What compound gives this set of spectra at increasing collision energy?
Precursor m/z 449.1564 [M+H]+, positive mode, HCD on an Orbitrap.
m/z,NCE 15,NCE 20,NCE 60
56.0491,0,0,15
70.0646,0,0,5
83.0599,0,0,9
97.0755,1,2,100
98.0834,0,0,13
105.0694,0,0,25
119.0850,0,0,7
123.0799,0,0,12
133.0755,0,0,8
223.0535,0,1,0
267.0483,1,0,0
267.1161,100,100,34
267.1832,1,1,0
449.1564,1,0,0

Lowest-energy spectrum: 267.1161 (C13H19N2O2S+) on top. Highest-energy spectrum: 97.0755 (C5H9N2+) on top.
Interpreted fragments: 267.1161 C13H19N2O2S+; 105.0694 C8H9+; 98.0834 C5H10N2+; 97.0755 C5H9N2+; 56.0491 C3H6N+
What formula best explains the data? C20H22F2N6O2S
Structure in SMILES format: C1CN(Cc2nnnn2-c2ccc(F)c(F)c2)CCN1S(=O)(=O)c1ccc(C)cc1C
